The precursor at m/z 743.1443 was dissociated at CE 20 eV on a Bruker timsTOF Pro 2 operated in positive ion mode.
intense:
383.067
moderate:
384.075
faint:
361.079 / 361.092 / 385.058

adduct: [2M+Na]+
formula: C17H16N2O5S
precursor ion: C34H32N4NaO10S2+
